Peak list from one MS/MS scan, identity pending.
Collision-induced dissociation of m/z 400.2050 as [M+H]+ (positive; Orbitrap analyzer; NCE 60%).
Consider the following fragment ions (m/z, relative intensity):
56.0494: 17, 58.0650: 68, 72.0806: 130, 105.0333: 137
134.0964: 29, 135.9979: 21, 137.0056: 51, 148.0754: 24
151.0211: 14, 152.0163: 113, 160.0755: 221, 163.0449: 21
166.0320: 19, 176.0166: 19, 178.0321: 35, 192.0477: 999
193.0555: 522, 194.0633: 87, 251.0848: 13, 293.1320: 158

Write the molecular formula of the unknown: C22H29N3O2S
Annotated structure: CC(C)NC(=O)CSc1ccccc1C(=O)N(C)CCN(C)c1ccccc1
